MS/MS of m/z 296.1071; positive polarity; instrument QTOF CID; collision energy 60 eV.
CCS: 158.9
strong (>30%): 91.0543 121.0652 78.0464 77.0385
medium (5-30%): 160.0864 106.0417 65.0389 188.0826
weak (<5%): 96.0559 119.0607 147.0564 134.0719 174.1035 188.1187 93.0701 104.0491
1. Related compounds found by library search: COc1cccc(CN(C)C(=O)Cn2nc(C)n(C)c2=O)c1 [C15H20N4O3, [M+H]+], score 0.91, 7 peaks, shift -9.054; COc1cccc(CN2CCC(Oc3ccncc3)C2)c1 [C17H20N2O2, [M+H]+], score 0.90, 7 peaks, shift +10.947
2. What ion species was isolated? [M+H]+
3. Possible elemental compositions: C13H15ClFN5 (-0.6 ppm), C13H17N3O3S (+2.6 ppm), C11H19FNO5P (+4.5 ppm), C14H18NO4P (+8.4 ppm), C10H21N3O3S2 (-8.8 ppm); 34 CHNOPSFCl formulas within 10 ppm
4. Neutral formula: C13H17N3O3S
5. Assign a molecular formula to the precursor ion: C13H18N3O3S+
6. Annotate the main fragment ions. 121.0652 C8H9O+, 96.0559 C4H6N3+, 91.0543 C7H7+, 78.0464 C6H6+, 77.0385 C6H5+, 65.0389 C5H5+
7. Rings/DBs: 7
8. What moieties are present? sulfone, methoxy, benzene ring
9. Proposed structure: CCn1c(C)nnc1S(=O)(=O)Cc1cccc(OC)c1
10. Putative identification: 4-ethyl-3-[(3-methoxyphenyl)methanesulfonyl]-5-methyl-4H-1,2,4-triazole
